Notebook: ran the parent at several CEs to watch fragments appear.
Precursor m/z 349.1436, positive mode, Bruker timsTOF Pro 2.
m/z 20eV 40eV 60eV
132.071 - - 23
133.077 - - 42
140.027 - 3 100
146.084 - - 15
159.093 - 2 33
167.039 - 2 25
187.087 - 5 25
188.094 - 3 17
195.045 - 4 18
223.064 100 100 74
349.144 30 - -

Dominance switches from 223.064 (C11H12ClN2O+) to 140.027 (C7H7ClN+) across the collision energy range.
{"adduct": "[M+H]+", "fragments": "223.064 C11H12ClN2O+, 187.087 C11H11N2O+, 167.039 C8H8ClN2+, 159.093 C10H11N2+, 146.084 C9H10N2+, 140.027 C7H7ClN+, 133.077 C8H9N2+", "formula": "C17H21ClN4O2", "smiles": "CC(C)(C)c1noc(CNc2cc(N3CCCC3=O)ccc2Cl)n1"}
